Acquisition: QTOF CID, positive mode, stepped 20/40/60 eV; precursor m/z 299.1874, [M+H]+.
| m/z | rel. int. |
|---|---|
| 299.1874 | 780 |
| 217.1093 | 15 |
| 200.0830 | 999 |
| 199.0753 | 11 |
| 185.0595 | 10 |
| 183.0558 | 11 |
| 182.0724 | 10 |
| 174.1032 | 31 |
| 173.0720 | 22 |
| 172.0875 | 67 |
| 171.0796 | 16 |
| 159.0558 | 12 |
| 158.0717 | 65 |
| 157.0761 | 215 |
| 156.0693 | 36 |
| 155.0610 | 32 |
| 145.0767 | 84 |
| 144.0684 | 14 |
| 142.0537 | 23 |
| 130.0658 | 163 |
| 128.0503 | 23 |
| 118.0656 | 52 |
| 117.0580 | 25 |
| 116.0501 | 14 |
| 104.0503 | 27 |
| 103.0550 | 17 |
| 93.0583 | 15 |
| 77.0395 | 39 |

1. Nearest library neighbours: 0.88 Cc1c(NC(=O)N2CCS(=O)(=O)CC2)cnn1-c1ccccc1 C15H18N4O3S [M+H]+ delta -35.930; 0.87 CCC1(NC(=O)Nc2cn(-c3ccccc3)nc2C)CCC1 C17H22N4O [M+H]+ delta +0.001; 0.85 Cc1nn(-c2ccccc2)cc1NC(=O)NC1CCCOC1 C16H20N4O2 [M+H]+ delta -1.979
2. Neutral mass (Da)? 298.1794
3. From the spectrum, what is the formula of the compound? C17H22N4O
4. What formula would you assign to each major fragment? 200.0830 C11H10N3O+; 172.0875 C10H10N3+; 158.0717 C9H8N3+; 157.0761 C10H9N2+; 156.0693 C10H8N2+; 155.0610 C10H7N2+; 145.0767 C9H9N2+; 77.0395 C6H5+
5. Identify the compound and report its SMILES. Cc1c(NC(=O)NCC2(C)CCC2)cnn1-c1ccccc1
